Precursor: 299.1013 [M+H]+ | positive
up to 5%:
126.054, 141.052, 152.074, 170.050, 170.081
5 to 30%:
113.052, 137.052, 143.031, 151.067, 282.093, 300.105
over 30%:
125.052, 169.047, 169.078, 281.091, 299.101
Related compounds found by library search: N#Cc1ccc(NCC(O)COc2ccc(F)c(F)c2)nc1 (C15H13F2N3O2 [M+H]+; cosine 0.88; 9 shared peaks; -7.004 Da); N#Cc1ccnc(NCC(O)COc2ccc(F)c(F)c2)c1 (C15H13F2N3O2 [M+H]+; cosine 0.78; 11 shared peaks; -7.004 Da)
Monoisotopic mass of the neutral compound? 298.0929
Candidate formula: C14H13F3N2O2
Proposed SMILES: OC(CNc1cccc(F)n1)COc1ccc(F)c(F)c1
MS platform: Bruker timsTOF Pro 2
CE: 20 eV
Collision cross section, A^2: 166.8
